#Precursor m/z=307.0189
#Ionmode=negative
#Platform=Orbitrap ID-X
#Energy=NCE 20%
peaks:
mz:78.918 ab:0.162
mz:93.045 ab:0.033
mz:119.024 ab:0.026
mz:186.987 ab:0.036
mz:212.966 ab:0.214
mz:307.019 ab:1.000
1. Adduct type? [M-H]-
2. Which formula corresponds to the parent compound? C12H13BrN4O
3. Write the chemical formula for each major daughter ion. 212.966 C7H6BrN2O-, 186.987 C6H8BrN2-, 93.045 C5H5N2-, 78.918 Br-
4. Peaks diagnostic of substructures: 78.918 = bromide
5. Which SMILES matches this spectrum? c1ncccc1NC(=O)Cn1nc(C)c(Br)c1C
